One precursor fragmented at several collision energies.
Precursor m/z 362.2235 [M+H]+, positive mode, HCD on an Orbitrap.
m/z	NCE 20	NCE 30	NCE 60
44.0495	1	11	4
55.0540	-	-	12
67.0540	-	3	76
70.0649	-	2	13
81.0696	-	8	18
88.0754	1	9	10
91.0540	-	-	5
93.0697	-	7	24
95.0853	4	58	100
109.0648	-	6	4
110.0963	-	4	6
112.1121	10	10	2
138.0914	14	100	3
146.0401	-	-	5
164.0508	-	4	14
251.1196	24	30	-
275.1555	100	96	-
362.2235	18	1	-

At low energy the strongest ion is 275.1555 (C16H20FN2O+), but at high energy 95.0853 (C7H11+) outgrows it.
formula	C20H28FN3O2
smiles	O=C(NCC(c1ccccc1F)N1CCOCC1)N1CCC(C2CC2)C1
